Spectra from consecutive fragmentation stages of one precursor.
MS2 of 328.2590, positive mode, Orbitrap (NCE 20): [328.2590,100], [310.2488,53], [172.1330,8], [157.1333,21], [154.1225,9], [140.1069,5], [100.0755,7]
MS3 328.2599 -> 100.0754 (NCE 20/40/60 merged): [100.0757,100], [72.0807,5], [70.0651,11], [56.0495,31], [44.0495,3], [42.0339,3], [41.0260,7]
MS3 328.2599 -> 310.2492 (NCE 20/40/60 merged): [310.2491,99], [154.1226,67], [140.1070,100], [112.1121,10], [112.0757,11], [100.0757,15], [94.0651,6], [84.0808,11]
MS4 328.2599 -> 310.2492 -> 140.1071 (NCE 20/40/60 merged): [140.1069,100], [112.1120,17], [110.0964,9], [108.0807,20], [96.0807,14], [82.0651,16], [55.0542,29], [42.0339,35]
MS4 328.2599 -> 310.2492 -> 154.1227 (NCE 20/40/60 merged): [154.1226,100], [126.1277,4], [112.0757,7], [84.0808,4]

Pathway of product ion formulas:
C17H34N3O3+ -(C12H24N2O2)-> C5H10NO+
C17H34N3O3+ -(H2O)-> C17H32N3O2+ -(C9H18N2O)-> C8H14NO+
C17H34N3O3+ -(H2O)-> C17H32N3O2+ -(C8H16N2O)-> C9H16NO+
Question: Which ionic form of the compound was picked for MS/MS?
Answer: [M+H]+
Question: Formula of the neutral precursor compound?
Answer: C17H33N3O3
Question: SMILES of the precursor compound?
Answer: CC(C)N1CCC(C(=O)NCC(C)(O)CN2CCOCC2)CC1
